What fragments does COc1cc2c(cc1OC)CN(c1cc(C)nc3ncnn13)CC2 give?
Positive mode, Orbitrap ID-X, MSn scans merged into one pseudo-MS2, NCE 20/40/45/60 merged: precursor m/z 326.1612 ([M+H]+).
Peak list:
<peak_mz>51.023 55.029 65.038 66.034 67.029 68.024 79.029 91.054 103.054 108.055 109.051 119.049 120.055 146.072 162.077 177.091 184.076 213.078 228.102 326.161</peak_mz>
<relInt>0.05 0.07 0.07 0.06 0.07 0.06 0.09 0.07 0.11 0.05 0.12 0.05 0.07 0.08 0.78 0.09 0.09 0.17 0.14 1.00</relInt>
